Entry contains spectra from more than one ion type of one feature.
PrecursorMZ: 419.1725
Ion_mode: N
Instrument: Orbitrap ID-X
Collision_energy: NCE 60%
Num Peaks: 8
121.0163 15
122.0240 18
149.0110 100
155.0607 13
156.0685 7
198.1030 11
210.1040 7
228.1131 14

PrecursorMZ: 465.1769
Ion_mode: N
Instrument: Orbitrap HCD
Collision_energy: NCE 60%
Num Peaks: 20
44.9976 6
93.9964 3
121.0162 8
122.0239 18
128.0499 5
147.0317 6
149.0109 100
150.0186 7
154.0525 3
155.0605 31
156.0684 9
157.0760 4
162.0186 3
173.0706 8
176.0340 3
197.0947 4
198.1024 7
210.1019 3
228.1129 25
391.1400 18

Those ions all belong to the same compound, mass 420.1798 from 419.1725 as [M-H]-, 420.1787 from 465.1769 as [M+HCOO]-.
Neutral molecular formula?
C23H24N4O4
Determine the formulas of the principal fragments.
from the [M-H]- precursor, 228.1131 C13H14N3O-, 210.1040 C13H12N3-, 198.1030 C12H12N3-, 155.0607 C10H7N2-
Connectivity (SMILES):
O=C(Cn1cc(-c2ccccc2)c(N2CCOCC2)n1)Nc1ccc2c(c1)OCCO2
